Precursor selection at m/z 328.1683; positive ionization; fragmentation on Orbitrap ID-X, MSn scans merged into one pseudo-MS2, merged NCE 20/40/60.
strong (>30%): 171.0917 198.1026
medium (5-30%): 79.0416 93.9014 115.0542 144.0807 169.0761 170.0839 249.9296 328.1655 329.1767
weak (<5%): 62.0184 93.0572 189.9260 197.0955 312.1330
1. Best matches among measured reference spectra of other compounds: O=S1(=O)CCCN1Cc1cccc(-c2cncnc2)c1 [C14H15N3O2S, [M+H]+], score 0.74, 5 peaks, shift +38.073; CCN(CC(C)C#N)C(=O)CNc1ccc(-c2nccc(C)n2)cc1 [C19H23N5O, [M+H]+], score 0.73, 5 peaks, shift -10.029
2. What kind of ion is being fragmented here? [M]+
3. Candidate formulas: C21H20N4 (+0.2 ppm), C10H25FN6O3S (-1.3 ppm), C14H26F2O6 (-2.7 ppm), C12H29ClN4O2S (-3.4 ppm); 21 CHNOPSFCl formulas within 5 ppm
4. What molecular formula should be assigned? C21H20N4
5. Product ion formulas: 198.1026 C12H12N3+, 171.0917 C11H11N2+, 170.0839 C11H10N2+, 169.0761 C11H9N2+, 79.0416 C5H5N+
6. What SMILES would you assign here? c1ccc2c(CCNc3ccc(Nc4ccncc4)cc3)c[nH]c2c1
7. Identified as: Serdemetan
